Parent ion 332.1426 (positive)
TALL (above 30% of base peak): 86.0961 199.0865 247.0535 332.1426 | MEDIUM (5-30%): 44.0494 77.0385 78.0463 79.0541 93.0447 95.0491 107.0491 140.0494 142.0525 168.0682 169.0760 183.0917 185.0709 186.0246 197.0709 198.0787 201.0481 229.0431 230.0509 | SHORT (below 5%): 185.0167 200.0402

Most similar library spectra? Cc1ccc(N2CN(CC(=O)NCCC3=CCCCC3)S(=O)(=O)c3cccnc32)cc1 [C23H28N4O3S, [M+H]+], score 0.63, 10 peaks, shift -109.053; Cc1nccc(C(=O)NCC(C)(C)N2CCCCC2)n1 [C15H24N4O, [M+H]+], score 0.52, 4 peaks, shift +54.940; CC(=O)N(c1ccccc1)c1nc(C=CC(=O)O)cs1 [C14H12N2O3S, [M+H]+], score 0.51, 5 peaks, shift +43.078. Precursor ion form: [M+H]+. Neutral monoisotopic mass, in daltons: 331.1354. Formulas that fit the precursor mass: C17H21N3O2S (-0.4 ppm), C17H18F5N (-1.9 ppm), C25H17N (-2.3 ppm), C11H24Cl2FN5O (+3.4 ppm); 26 CHNOPSFCl formulas within 5 ppm. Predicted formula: C17H21N3O2S. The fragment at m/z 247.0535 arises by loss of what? C5H11N. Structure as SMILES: CCCCN1CN(c2ccc(C)cc2)c2ncccc2S1(=O)=O. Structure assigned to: 2-BUTYL-4-(4-METHYLPHENYL)-3,4-DIHYDRO-2H-PYRIDO[2,3-E][1,2,4]THIADIAZINE 1,1-DIOXIDE. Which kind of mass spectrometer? Orbitrap ID-X, MSn scans merged into one pseudo-MS2. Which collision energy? stepped or merged NCE 20/30/40/60.
